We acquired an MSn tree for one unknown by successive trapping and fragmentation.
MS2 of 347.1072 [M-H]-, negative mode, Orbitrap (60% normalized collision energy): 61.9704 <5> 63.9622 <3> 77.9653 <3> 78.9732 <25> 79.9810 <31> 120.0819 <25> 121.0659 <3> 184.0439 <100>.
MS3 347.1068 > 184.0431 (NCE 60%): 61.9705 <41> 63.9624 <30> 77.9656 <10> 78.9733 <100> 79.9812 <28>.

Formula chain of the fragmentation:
C17H19N2O4S- -(C9H9NO2)-> C8H10NO2S-
What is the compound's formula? C17H20N2O4S. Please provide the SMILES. Cc1ccc(C)c(S(=O)(=O)NCC(Cc2ccccn2)C(=O)O)c1.
